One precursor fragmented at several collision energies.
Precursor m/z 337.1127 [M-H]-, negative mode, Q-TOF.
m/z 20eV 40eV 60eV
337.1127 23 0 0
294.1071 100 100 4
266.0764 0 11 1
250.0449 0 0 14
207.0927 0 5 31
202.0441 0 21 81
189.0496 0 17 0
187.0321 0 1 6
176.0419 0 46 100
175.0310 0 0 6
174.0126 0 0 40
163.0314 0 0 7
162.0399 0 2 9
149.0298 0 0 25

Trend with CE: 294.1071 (C17H16N3S-) dominant early, 176.0419 (C9H8N2S-) dominant late.
fragments	294.1071 C17H16N3S-; 266.0764 C15H12N3S-; 250.0449 C14H8N3S-; 202.0441 C10H8N3S-; 189.0496 C10H9N2S-; 176.0419 C9H8N2S-; 174.0126 C8H4N3S-
formula	C18H18N4OS
smiles	NC(=O)C(Nc1ncnc2sc3c(c12)CCCC3)c1ccccc1
